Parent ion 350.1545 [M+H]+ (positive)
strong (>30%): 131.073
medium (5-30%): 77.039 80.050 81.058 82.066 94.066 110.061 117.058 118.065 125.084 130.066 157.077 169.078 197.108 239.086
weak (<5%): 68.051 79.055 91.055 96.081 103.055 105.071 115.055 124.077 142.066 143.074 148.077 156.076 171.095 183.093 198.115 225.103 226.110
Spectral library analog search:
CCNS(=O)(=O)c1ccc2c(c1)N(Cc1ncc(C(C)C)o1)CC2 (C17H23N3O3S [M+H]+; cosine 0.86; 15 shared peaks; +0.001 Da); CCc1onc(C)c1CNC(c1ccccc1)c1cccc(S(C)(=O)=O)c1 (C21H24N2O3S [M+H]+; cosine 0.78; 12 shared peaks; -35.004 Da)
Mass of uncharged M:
349.1460
State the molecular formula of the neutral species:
C17H23N3O3S
Write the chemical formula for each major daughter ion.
239.086 C11H15N2O2S+, 131.073 C9H9N+, 130.066 C9H8N+, 118.065 C8H8N+, 117.058 C8H7N+, 110.061 C6H8NO+, 81.058 C5H7N+, 80.050 C5H6N+
What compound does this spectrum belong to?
N,N-dimethyl-1-{[5-(propan-2-yl)-1,3-oxazol-2-yl]methyl}-2,3-dihydro-1H-indole-6-sulfonamide
Suggested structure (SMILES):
CC(C)c1cnc(CN2CCc3ccc(S(=O)(=O)N(C)C)cc32)o1
Instrument:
Bruker timsTOF Pro 2
CE:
60 eV
Collision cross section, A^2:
180.9
